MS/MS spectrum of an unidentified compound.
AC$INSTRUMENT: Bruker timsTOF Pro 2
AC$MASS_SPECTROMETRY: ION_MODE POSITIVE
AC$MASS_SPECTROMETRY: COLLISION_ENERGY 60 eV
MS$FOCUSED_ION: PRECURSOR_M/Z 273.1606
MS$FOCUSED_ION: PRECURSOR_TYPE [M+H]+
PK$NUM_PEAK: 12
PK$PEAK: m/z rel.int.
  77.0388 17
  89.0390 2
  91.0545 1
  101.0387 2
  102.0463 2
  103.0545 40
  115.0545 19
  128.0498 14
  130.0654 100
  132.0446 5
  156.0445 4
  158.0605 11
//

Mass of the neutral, [M+H]+ basis: 273.1606 - 1.0073 = 272.1533 Da
Against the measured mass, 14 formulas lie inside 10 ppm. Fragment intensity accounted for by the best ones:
C7H22FN6O2P +2.7 ppm, 85%
C16H20N2O2 +3.1 ppm, 100%
C9H17FN8O +8.8 ppm, 35%
Fragment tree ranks C16H20N2O2 first (+3.1 ppm, RDBE 8).
Peak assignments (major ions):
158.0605 C10H8NO+, loss of C6H13NO
156.0445 C10H6NO+, loss of C6H15NO
130.0654 C9H8N+, loss of C7H13NO2
128.0498 C9H6N+, loss of C7H15NO2
77.0388 C6H5+, loss of C10H16N2O2; phenyl
Bond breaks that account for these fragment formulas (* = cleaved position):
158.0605 *Cc1cc2ccccc2nc1O
156.0445 *Cc1cc2ccccc2nc1O
130.0654 *c1cc2ccccc2nc1*
128.0498 *c1cc2ccccc2nc1*
Top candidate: 3-({[2-(oxolan-2-yl)ethyl]amino}methyl)quinolin-2-ol, C16H20N2O2, SMILES Oc1nc2ccccc2cc1CNCCC1CCCO1
A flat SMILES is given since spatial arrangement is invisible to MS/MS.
